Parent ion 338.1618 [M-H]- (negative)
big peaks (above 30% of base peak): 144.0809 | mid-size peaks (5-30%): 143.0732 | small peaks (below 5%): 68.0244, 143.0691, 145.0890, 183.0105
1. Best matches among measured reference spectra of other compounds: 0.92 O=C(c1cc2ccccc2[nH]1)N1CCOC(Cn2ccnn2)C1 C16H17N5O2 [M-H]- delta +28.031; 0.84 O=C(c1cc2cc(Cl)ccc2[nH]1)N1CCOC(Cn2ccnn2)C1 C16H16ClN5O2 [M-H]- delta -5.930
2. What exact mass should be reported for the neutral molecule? 339.1695
3. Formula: C18H21N5O2
4. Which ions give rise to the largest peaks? 144.0809 C10H10N-; 143.0732 C10H9N-
5. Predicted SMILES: Cc1ccc2[nH]c(C(=O)N3CCOC(Cn4ccnn4)C3)cc2c1C
6. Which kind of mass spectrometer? Bruker timsTOF Pro 2
7. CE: 60 eV
8. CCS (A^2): 204.4
